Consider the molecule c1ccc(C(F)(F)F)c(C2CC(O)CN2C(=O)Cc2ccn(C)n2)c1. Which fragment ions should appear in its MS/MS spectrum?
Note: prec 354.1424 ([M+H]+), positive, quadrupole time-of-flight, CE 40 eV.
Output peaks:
95.0615 100
123.0562 26
129.0707 3
135.0485 3
147.0615 9
154.0662 6
164.0826 2
174.0721 26
192.0822 6 C11H11FNO+
194.0785 37
214.0848 11 C11H11F3N+
232.0958 15 C11H13F3NO+
